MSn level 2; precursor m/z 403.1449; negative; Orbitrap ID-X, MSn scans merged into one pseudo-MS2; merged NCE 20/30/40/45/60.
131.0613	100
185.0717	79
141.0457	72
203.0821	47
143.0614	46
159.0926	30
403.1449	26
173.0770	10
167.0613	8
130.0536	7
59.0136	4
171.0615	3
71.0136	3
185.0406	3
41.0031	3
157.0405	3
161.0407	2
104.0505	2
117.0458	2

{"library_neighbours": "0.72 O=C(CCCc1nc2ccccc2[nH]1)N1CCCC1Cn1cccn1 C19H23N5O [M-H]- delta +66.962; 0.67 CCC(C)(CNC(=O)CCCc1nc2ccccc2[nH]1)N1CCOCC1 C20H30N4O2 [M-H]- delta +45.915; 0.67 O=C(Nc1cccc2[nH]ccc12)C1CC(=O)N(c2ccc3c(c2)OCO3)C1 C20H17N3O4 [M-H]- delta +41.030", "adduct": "[M-H]-", "neutral_mass": "404.1536", "formula": "C24H21FN2O3", "diagnostic_ions": "59.0136 = acetate or sugar cross-ring ion", "class": "Naphthalenes", "smiles": "CC(C(=O)Nc1cc(C#N)ccc1CCCC(=O)O)c1ccc(F)c2ccccc12", "name": "ONO-AE3-208"}
